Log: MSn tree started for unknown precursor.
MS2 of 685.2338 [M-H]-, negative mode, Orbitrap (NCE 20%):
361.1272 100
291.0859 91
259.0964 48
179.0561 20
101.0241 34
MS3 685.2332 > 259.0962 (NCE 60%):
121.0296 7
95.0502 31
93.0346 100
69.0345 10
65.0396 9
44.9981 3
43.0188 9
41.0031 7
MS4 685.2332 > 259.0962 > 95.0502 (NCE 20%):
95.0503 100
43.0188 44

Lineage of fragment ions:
C31H41O17- -(C16H26O13)-> C15H15O4- -(C9H8O3)-> C6H7O-
FORMULA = C31H42O17
CLASS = Lipids and lipid-like molecules > Prenol lipids > Terpene glycosides
NP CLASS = Terpenoids / Monoterpenoids
NAME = Excelside b
SMILES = CC=C1C(OC2OC(COC3OC(CO)C(O)C(O)C3O)C(O)C(O)C2O)OC=C(C(=O)OC)C1CC(=O)OCCc1ccc(O)cc1
